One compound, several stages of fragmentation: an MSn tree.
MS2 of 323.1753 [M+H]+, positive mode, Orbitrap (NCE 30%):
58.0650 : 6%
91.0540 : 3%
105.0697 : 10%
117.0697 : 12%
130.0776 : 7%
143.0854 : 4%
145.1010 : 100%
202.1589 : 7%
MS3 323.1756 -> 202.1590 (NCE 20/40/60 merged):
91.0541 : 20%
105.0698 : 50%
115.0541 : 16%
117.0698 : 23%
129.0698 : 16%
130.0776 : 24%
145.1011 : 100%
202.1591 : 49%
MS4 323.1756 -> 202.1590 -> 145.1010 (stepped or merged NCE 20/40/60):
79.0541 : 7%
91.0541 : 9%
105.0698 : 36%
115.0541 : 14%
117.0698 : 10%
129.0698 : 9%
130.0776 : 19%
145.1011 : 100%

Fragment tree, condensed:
C20H23N2O2+ -(C6H3NO2)-> C14H20N+ -(C3H7N)-> C11H13+
Q: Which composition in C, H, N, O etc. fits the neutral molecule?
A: C20H22N2O2
Q: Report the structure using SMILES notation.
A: Cc1ccccc1C1CC(N(C(=O)c2ncccc2O)C2CC2)C1
